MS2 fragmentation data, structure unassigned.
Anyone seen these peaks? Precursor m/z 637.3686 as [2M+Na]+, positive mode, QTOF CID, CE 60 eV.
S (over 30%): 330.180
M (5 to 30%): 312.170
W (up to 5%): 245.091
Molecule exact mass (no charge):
307.1896
Elemental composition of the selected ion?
C32H50N6NaO6+
Formula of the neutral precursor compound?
C16H25N3O3
Number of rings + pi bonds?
6
Does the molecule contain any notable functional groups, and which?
amide, alcohol, tertiary amine, pyridine, morpholine
Candidate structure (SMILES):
CC(NC(=O)c1ccc(CN2CCOCC2)cn1)C(C)(C)O
